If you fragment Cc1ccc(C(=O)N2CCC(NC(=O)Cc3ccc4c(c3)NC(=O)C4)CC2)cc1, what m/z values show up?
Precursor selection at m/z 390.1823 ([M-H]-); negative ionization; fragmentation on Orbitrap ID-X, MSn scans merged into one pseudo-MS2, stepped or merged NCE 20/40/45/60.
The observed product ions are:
146.0611 [100] 390.1823 [23] 41.9984 [13] 118.0663 [10] 145.0533 [6] 116.0507 [4] 144.0454 [4] 131.0378 [3]
